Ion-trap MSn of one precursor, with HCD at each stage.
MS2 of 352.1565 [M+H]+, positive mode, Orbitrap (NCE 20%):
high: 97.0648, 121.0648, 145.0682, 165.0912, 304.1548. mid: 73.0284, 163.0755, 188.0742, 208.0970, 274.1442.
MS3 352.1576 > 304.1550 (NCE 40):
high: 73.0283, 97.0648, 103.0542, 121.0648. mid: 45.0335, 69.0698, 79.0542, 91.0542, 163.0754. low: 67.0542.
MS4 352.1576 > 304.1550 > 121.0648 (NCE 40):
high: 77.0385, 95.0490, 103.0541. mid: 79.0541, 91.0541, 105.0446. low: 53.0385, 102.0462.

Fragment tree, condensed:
C18H26NO4S+ -(CH4S)-> C17H22NO4+ -(C9H13NO3)-> C8H9O+
{"formula": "C18H25NO4S", "smiles": "O1CCOC(c2ccccc2)C1C(=O)NCC1(SC)CCOCC1", "name": "rac-(2R,3R)-N-{[4-(methylsulfanyl)oxan-4-yl]methyl}-3-phenyl-1,4-dioxane-2-carboxamide"}
